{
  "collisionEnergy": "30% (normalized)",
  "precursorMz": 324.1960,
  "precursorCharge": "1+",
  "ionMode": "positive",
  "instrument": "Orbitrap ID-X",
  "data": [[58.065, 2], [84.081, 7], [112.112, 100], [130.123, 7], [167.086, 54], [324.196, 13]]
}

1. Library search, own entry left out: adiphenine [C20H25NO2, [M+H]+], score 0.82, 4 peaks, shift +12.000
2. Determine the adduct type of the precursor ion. [M+H]+
3. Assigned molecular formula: C21H25NO2
4. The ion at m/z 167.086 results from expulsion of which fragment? C8H15NO2
5. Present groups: ester, tertiary amine, benzene ring, piperidine
6. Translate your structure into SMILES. CCN1CCCC(OC(=O)C(c2ccccc2)c2ccccc2)C1
7. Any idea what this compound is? piperidolate
